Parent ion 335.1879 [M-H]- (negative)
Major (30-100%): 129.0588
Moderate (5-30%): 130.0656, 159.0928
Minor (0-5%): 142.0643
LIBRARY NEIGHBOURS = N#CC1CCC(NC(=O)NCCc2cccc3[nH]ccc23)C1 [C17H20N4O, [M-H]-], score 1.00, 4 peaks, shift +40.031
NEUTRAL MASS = 336.1950
CANDIDATE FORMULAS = C20H24N4O (+0.5 ppm), C10H22F2N10O (+1.7 ppm), C17H30F2O2S (+5.1 ppm), C16H30ClFN2O2 (-8.4 ppm), C17H28N4OS (-9.5 ppm); 26 CHNOPSFCl formulas within 10 ppm
FORMULA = C20H24N4O
FRAGMENTS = 159.0928 C10H11N2-, 142.0643 C10H8N-, 129.0588 C9H7N-
SMILES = CC(C)(CNC(=O)NCCc1cccc2[nH]ccc12)c1ccncc1
INSTRUMENT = Bruker timsTOF Pro 2
COLLISION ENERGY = 60 eV
CCS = 178.7
